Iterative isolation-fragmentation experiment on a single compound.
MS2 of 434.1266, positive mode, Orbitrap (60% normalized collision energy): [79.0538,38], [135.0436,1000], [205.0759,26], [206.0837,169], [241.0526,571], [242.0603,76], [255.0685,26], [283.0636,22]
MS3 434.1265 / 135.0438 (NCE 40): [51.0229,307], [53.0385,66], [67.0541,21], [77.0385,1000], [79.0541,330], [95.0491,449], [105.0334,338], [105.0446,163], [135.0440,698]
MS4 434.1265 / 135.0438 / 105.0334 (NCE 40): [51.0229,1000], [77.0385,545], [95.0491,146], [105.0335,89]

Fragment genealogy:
C24H21ClN3O3+, minus C16H14ClN3O gives C8H7O2+, minus CH2O gives C7H5O+
1. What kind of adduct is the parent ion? [M+H]+
2. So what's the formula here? C24H20ClN3O3
3. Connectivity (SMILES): O=C(CCc1c(-c2ccc(Cl)cc2)nc2ccccn12)NCc1ccc2c(c1)OCO2
4. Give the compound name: N-[(2H-1,3-BENZODIOXOL-5-YL)METHYL]-3-[2-(4-CHLOROPHENYL)IMIDAZO[1,2-A]PYRIDIN-3-YL]PROPANAMIDE
